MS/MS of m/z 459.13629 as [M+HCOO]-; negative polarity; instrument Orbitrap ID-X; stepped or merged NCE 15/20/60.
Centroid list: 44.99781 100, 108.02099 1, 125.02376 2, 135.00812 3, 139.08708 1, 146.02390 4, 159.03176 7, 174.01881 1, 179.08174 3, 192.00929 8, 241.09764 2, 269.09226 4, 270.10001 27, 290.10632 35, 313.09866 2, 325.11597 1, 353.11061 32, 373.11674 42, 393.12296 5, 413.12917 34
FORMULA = C17H20F6N2O3
GROUPS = amide, secondary amine, benzene ring, piperidine, trifluoromethyl
SMILES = FC(F)(F)COc1ccc(OCC(F)(F)F)c(C(=O)NCC2CCCCN2)c1
NAME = flecainide
